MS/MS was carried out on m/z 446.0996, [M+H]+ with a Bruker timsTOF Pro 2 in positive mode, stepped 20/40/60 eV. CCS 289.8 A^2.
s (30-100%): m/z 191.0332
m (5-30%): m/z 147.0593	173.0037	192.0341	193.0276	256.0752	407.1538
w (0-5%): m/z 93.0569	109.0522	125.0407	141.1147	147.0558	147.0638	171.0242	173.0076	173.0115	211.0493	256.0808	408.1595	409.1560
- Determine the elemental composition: C21H20FN3O3S2
- 2D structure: NS(=O)(=O)c1ccc2c(c1)CCN2CC(=O)NC(c1ccc(F)cc1)c1cccs1
